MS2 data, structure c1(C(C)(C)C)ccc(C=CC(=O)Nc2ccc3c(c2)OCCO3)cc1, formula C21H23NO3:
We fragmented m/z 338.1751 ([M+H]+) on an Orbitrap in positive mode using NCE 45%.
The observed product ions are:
57.0699:75[C4H9+] 131.0491:100[C9H7O+] 150.0549:17[C8H8NO2+] 152.0705:80[C8H10NO2+] 161.1324:7[C12H17+] 178.0498:2[C9H8NO3+] 187.1118:22[C13H15O+] 204.0656:4[C11H10NO3+] 282.1124:6[C17H16NO3+] 296.1646:2[C19H22NO2+] 338.1749:4[C21H24NO3+]
